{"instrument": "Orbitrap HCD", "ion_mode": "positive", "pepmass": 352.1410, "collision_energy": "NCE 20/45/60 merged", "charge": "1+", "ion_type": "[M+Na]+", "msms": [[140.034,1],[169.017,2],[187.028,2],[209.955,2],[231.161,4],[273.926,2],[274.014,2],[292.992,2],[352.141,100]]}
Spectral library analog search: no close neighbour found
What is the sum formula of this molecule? C21H19N3O
Which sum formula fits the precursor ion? C21H19N3NaO+
Elucidated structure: CC(=NNC(=O)C(c1ccccc1)c1ccccc1)c1ccccn1
